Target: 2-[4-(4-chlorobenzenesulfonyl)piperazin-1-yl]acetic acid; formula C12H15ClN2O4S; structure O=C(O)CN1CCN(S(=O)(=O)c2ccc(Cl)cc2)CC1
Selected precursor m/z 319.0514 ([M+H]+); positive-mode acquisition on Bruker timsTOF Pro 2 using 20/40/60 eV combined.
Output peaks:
strong (>30%): 319.052 [C12H16ClN2O4S+] 273.046 [C11H14ClN2O2S+]
medium (5-30%): 102.055 [C4H8NO2+] 99.092 [C5H11N2+] 97.076 [C5H9N2+]
weak (<5%): 144.090 [C6H12N2O2+] 111.000 [C6H4Cl+]
Ion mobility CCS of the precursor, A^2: 172.7
